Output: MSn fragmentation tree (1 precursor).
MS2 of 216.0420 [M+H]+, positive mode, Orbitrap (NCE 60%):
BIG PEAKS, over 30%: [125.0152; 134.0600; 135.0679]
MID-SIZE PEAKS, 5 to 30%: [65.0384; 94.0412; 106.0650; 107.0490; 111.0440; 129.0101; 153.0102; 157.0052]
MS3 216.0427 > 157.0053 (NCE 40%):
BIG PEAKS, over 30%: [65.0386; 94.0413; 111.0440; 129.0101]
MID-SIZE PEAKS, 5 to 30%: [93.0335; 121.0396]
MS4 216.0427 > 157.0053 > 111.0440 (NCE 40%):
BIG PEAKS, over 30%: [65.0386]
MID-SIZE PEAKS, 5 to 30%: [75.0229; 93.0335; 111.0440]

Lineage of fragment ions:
C9H11ClNO3+ -(C2H5NO)-> C7H6ClO2+
Q: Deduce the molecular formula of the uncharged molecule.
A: C9H10ClNO3
Q: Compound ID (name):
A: 3-Chloro-L-tyrosine
Q: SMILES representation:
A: NC(Cc1ccc(O)c(Cl)c1)C(=O)O
Q: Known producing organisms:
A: Homo sapiens
